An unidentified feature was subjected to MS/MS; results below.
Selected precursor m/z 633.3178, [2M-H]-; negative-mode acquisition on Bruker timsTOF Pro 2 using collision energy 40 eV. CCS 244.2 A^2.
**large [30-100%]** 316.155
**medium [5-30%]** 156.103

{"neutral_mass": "317.1627", "precursor_ion": "C36H45N2O8-", "fragments": "316.155 C18H22NO4-, 156.103 C8H14NO2-", "formula": "C18H23NO4", "rdbe": "8", "groups": "carboxylic acid, amide, benzene ring, piperidine", "smiles": "O=C(O)CCC1CCCN(C(=O)C2OCCc3ccccc32)C1", "name": "3-[1-(3,4-dihydro-1H-2-benzopyran-1-carbonyl)piperidin-3-yl]propanoic acid"}
